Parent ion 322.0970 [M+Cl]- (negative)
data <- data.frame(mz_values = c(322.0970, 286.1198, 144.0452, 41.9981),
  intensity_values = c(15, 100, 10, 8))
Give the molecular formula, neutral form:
C15H17N3O3
Exercise: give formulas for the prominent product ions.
286.1198 C15H16N3O3-, 144.0452 C9H6NO-, 41.9981 CNO-
Count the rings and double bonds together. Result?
9
Resolved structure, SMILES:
CC(C)NC(=O)CNC(=O)c1ccnc(-c2ccco2)c1
MS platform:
Orbitrap ID-X
Energy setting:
NCE 15/20/60 merged
